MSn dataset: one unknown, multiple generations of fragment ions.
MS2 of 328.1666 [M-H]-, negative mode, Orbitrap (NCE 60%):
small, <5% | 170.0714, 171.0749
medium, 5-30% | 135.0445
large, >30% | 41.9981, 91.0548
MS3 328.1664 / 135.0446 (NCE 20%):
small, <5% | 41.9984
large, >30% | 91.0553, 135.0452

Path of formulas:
C18H22N3O3-, minus C10H15N3O gives C8H7O2-
So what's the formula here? C18H23N3O3. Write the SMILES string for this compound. CCC(NC(=O)Cc1cccc(C(=O)O)c1)c1c(C)nn(C)c1C.
